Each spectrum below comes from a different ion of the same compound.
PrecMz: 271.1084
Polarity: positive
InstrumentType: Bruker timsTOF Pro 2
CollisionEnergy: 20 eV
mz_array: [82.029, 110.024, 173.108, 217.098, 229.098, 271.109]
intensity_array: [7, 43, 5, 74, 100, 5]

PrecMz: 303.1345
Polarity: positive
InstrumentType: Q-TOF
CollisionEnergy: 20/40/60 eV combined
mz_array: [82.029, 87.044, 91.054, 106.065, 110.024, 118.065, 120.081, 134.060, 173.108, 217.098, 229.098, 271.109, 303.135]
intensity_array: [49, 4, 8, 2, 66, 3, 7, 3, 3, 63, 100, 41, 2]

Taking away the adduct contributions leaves 302.1273 from 271.1084 as [M+H-CH3OH]+, 302.1272 from 303.1345 as [M+H]+.
1. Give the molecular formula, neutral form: C16H18N2O4
2. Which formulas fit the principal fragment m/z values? from the [M+H-CH3OH]+ precursor, 229.098 C13H13N2O2+; 217.098 C12H13N2O2+; 173.108 C11H13N2+; 110.024 C5H4NO2+; 82.029 C4H4NO+
3. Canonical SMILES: COC(=O)CCN(C(=O)c1cc(C)no1)c1ccccc1C
4. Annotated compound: methyl 3-[1-(3-methyl-1,2-oxazol-5-yl)-N-(2-methylphenyl)formamido]propanoate
